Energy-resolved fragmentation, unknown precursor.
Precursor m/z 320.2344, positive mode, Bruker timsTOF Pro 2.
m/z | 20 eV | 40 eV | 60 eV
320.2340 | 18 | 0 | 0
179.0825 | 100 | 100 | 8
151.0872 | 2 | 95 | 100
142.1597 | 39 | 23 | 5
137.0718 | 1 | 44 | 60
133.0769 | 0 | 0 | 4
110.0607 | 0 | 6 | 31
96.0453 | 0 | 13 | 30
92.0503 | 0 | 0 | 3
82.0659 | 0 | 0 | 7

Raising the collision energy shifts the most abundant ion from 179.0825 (C9H11N2O2+) to 151.0872 (C8H11N2O+).
- Identify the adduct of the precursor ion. [M+H]+
- Formula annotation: C18H29N3O2
- Structure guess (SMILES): CCCC1CCCN(C(=O)CCc2c(C)nc(C)[nH]c2=O)CC1
